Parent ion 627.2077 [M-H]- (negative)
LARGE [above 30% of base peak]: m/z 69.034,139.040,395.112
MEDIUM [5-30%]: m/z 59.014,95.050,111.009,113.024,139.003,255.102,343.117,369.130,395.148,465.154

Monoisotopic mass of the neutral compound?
628.2156
What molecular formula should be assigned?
C32H36O13
What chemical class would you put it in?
Macrolides and analogues
Annotated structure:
c1cc2cc(c1O)Oc1ccc(cc1)CCOC(=O)CC1C(=COC(OC3OC(CO)C(O)C(O)C3O)C1=CC)C(=O)OCC2
Taxa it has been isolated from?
Fraxinus uhdei
MS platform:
Orbitrap ID-X, MSn scans merged into one pseudo-MS2
CE:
merged NCE 20/30/40/60
